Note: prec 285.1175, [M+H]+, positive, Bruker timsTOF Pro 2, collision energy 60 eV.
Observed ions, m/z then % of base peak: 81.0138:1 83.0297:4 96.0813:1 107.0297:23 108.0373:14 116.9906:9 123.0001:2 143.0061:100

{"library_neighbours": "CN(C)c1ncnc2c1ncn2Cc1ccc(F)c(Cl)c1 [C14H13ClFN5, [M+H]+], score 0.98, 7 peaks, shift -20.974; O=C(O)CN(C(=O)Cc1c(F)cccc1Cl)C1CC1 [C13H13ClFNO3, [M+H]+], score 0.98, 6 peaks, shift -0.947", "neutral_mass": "284.1092", "formula": "C14H18ClFN2O", "fragments": "143.0061 C7H5ClF+; 108.0373 C7H5F+; 107.0297 C7H4F+", "smiles": "NC(=O)CC1CCCN(Cc2ccc(Cl)cc2F)C1"}
